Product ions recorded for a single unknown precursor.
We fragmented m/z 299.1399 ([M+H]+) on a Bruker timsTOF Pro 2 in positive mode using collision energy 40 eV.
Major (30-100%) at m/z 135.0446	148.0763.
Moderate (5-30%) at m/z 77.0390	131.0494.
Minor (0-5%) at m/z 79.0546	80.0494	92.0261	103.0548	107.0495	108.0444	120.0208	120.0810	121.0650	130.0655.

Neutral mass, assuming [M+H]+: 299.1399 - 1.0073 = 298.1326 Da.
At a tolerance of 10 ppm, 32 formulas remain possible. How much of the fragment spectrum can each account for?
C14H19FN2O4 -0.9 ppm, 100%
C17H18N2O3 +3.0 ppm, 100%
C11H19N6O2P +6.4 ppm, 100%
C10H15FN8O2 +8.1 ppm, 100%
Result: C17H18N2O3 (+3.0 ppm, RDBE 10). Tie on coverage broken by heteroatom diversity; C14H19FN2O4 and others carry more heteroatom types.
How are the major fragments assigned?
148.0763 C9H10NO+, loss of C8H9NO2
135.0446 C8H7O2+, loss of C9H12N2O; methylenedioxybenzyl or methoxybenzoyl
131.0494 C9H7O+, loss of C8H12N2O2
130.0655 C9H8N+, loss of C8H11NO3
77.0390 C6H5+, loss of C11H14N2O3; phenyl
Annotation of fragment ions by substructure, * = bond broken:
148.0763 *C1CCOC1c1cccnc1
135.0446 *C(=O)c1ccccc1OC
77.0390 *c1ccccc1*
ID: COc1ccccc1C(=O)NC1CCOC1c1cccnc1  FORMULA: C17H18N2O3
